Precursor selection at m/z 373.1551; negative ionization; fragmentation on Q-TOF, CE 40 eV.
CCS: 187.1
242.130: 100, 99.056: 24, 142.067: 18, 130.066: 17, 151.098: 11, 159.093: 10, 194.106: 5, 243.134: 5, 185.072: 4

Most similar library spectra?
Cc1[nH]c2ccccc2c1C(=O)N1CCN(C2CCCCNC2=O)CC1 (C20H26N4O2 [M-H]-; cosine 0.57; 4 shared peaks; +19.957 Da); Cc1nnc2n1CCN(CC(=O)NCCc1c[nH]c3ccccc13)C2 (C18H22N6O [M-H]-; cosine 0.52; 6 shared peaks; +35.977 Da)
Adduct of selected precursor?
[M+Cl]-
What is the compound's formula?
C18H22N6O
Main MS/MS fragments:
242.130 C14H16N3O-, 151.098 C7H11N4-, 142.067 C10H8N-, 130.066 C9H8N-, 99.056 C4H7N2O-
For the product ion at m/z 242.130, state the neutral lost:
C4H6ClN3
Compound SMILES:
Cc1nnc2n1CC(C(=O)NCCc1cc3ccccc3[nH]1)N(C)C2
